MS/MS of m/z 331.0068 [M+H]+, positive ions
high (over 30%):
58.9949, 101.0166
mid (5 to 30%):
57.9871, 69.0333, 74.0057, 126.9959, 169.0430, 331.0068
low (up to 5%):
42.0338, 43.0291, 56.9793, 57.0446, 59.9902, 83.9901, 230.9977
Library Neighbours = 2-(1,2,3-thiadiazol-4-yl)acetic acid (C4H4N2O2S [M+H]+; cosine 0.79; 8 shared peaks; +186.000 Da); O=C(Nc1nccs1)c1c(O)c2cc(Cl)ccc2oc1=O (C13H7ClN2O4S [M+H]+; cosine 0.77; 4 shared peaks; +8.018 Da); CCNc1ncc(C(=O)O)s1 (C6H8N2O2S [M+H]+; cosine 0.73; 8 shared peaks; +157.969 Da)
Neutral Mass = 329.9997
Candidate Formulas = C13H12Cl2N2O2S (-0.4 ppm), C11H6Cl2F2N6 (-1.2 ppm), C14H4ClF5N2 (+3.7 ppm); 56 CHNOPSFCl formulas within 5 ppm
Formula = C13H12Cl2N2O2S
Groups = amide; benzene ring; thiazole; aryl chloride
Smiles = O=C(CCCOc1ccc(Cl)cc1Cl)Nc1nccs1
Instrument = Orbitrap ID-X, MSn scans merged into one pseudo-MS2
Collision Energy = stepped or merged NCE 20/30/40/60
